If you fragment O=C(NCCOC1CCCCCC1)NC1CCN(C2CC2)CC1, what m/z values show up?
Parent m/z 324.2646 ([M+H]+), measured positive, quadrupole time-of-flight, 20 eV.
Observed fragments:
≤ 5 %	124.112 [C8H14N+]
5–30 %	228.171 [C11H22N3O2+], 158.154 [C9H20NO+], 141.139 [C8H17N2+]
> 30 %	167.118 [C9H15N2O+], 324.265 [C18H34N3O2+]
Ion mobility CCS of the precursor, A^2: 182.9
